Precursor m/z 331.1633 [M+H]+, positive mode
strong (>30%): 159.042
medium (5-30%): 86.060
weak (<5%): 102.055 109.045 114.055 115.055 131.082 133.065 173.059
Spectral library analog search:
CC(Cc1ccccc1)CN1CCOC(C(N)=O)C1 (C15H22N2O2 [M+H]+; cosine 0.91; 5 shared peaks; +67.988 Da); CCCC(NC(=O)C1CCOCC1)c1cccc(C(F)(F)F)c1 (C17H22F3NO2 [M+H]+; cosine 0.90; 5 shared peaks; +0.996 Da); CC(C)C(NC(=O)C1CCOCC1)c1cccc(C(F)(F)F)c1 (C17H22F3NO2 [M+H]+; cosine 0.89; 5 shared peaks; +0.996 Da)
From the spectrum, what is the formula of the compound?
C16H21F3N2O2
Best-matching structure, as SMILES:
C(CCC)(NC(=O)C1CNCCO1)c1cccc(C(F)(F)F)c1
Instrument:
Bruker timsTOF Pro 2
CE:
40 eV
CCS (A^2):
182.2
